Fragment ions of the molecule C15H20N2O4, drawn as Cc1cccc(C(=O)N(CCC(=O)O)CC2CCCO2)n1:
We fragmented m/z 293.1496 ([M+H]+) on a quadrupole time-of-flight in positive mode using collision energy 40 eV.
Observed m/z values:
strong (>30%): 92.050 [C6H6N+]
medium (5-30%): 96.082 [C6H10N+] 110.061 [C6H8NO+] 120.045 [C7H6NO+] 137.072 [C7H9N2O+] 138.056 [C7H8NO2+] 149.072 [C8H9N2O+]
weak (<5%): 85.065 [C5H9O+]
